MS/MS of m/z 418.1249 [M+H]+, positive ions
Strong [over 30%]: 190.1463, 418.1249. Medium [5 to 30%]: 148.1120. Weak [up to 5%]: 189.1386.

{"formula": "C20H23N3O3S2", "precursor_ion": "C20H24N3O3S2+", "fragments": "190.1463 C12H18N2+; 148.1120 C10H14N+", "rdbe": "11", "smiles": "Cc1ccc(N2CCN(S(=O)(=O)c3cc(-c4cc(C)no4)cs3)CC2)c(C)c1", "name": "1-(2,4-DIMETHYLPHENYL)-4-{[4-(3-METHYL-1,2-OXAZOL-5-YL)THIOPHEN-2-YL]SULFONYL}PIPERAZINE", "instrument": "Orbitrap ID-X", "collision_energy": "NCE 20%"}
